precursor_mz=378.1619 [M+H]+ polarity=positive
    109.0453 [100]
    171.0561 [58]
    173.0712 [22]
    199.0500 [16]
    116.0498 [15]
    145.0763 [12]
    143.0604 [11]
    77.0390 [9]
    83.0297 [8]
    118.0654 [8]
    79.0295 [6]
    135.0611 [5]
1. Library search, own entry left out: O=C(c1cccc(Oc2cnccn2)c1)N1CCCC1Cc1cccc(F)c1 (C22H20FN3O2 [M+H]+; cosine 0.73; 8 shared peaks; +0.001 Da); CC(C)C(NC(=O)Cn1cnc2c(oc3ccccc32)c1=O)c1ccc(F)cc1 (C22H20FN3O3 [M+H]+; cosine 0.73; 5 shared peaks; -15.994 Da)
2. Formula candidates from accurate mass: C9H19F4N9O3 (-0.2 ppm), C12H29FN3O5PS (-0.9 ppm), C22H20FN3O2 (+1.8 ppm), C12H28ClN3O8 (-5.0 ppm), C17H18F3N7 (-7.8 ppm); 96 CHNOPSFCl formulas within 10 ppm
3. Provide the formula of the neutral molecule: C22H20FN3O2
4. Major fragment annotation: 199.0500 C11H7N2O2+; 173.0712 C10H9N2O+; 145.0763 C9H9N2+; 116.0498 C8H6N+; 109.0453 C7H6F+
5. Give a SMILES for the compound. O=C(NC1(Cc2cccc(F)c2)CCC1)c1cccc(Oc2cnccn2)c1
6. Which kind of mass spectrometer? Bruker timsTOF Pro 2
7. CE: 60 eV
8. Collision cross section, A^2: 190.2
